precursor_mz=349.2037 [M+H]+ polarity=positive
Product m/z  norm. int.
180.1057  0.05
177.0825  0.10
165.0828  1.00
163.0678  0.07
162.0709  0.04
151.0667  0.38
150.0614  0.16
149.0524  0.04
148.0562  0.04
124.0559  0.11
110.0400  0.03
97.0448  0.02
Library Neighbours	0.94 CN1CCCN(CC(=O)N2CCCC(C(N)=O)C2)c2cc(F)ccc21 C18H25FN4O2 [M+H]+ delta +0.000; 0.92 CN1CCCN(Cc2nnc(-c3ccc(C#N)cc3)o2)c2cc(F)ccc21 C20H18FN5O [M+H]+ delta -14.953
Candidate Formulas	C18H25FN4O2 (+0.8 ppm), C18H33FOS2 (+2.1 ppm), C13H26ClFN8 (+3.2 ppm), C13H23F3N8 (-9.6 ppm); 32 CHNOPSFCl formulas within 10 ppm
Formula	C18H25FN4O2
Fragments	180.1057 C10H13FN2+; 177.0825 C10H10FN2+; 165.0828 C9H10FN2+; 163.0678 C9H8FN2+; 162.0709 C10H9FN+; 151.0667 C8H8FN2+; 148.0562 C9H7FN+; 124.0559 C7H7FN+
Smiles	C1CN(C(C)=O)CCN1C(=O)CN1CCCN(C)c2ccc(F)cc21
Name	1-(4-acetylpiperazin-1-yl)-2-(8-fluoro-5-methyl-2,3,4,5-tetrahydro-1H-1,5-benzodiazepin-1-yl)ethan-1-one
Instrument	Bruker timsTOF Pro 2
Collision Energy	60 eV
Ccs	182.8
